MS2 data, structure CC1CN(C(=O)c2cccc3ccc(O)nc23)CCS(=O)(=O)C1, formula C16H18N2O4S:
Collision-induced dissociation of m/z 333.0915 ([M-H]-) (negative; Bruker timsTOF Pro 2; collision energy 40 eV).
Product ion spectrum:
**30-100%** 90.9851, 144.0453
**5-30%** 63.9615, 213.0673, 243.1138
**0-5%** 116.0497, 186.0555, 241.0970
CCS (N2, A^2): 182.0
